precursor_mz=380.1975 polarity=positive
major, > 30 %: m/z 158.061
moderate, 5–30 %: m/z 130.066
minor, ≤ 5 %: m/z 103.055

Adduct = [M+H]+
Formula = C22H25N3O3
Groups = amide, benzene ring, indole, piperidine, furan
Name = 2,5-dimethyl-N-[1-(1-methyl-1H-indole-3-carbonyl)piperidin-4-yl]furan-3-carboxamide
Smiles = Cc1cc(C(=O)NC2CCN(C(=O)c3cn(C)c4ccccc34)CC2)c(C)o1
Instrument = Bruker timsTOF Pro 2
Collision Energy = stepped 20/40/60 eV
Ccs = 199.3
